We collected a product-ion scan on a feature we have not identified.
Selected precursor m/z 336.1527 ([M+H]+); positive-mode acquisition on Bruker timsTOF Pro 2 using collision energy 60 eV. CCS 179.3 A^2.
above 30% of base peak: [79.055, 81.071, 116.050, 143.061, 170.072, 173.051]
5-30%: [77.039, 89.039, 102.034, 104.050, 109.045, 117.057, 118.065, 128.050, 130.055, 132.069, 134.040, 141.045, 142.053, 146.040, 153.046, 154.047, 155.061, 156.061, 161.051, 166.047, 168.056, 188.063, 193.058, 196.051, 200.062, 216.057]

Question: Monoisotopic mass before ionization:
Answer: 335.1445
Question: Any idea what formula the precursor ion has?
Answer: C17H20F2N3O2+
Question: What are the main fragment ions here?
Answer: 170.072 C10H8N3+, 143.061 C9H7N2+, 81.071 C6H9+
Question: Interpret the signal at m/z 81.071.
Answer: C6H9+
Question: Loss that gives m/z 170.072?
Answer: C7H12F2O2
Question: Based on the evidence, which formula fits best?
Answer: C17H19F2N3O2
Question: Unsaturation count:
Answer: 9
Question: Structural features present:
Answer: amide; benzene ring; pyrazole
Question: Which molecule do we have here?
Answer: N-[5-(difluoromethyl)-1-phenyl-1H-pyrazol-4-yl]-5-ethyloxolane-2-carboxamide
Question: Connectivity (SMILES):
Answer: CCC1CCC(C(=O)Nc2cnn(-c3ccccc3)c2C(F)F)O1
